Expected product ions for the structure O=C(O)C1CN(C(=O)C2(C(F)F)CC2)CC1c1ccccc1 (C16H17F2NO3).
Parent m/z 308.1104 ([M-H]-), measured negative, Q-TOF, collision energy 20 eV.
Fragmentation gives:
114.0364:33[C5H5FNO-] 117.0715:397[C9H9-] 134.0425:867[C5H6F2NO-] 264.1215:323[C15H16F2NO-] 308.1109:999[C16H16F2NO3-]
CCS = 171.4
